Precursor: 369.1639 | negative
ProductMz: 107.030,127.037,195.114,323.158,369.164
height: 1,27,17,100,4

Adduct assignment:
[M+HCOO]-
Suggest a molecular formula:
C17H22F2N2O2
Key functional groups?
amide, alcohol, tertiary amine, benzene ring, pyrrolidine, aryl fluoride
In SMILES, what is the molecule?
O=C(Cc1ccc(F)c(F)c1)NC1CCCC1N1CCC(O)C1
MS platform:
Bruker timsTOF Pro 2
Energy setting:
stepped 20/40/60 eV
Collision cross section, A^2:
182.5
